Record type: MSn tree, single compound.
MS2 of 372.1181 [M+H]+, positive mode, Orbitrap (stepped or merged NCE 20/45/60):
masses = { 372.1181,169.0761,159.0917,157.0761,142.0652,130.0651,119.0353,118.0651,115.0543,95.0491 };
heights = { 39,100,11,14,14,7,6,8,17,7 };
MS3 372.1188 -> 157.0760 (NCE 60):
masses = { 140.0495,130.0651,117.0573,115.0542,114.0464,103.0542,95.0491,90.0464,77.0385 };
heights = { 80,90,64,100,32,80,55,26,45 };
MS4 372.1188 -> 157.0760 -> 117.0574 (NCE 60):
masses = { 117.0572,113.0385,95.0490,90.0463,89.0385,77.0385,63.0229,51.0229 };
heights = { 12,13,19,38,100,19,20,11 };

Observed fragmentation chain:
C17H13F3N7+ -(C7H4F3N5)-> C10H9N2+ -(C2H2N)-> C8H7N+
formula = C17H12F3N7
smiles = FC(F)(F)c1nc(N2Cc3cnn(-c4ccccc4)c3C2)c2[nH]cnc2n1
